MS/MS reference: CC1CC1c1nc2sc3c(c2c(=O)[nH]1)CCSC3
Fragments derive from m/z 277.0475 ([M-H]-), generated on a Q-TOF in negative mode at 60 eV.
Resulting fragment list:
Tall: 150.002	215.028 [C11H7N2OS-]
Medium: 80.051	92.052	109.012	118.029	148.994 [C7H3NOS-]	214.021 [C11H6N2OS-]	231.058 [C12H11N2OS-]
Short: 92.050	107.992	122.008	134.007	155.061	157.040	161.999	190.019 [C9H6N2OS-]	190.026	229.045 [C12H9N2OS-]
